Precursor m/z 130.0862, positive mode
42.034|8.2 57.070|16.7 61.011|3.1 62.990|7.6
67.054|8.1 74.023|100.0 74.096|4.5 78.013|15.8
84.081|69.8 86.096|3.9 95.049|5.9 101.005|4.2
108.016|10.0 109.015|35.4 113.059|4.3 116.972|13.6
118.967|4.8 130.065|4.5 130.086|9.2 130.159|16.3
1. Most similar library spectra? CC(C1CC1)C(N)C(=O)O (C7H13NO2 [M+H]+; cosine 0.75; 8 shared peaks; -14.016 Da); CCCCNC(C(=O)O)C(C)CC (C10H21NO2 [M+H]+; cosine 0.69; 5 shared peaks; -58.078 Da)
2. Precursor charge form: [M+H-H2O]+
3. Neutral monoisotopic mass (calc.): 147.0895
4. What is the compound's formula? C6H13NO3
5. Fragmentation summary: 84.081 C5H10N+; 74.023 C2H4NO2+; 67.054 C5H7+; 57.070 C4H9+; 42.034 C2H4N+
6. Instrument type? Orbitrap ID-X
7. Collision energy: NCE 20
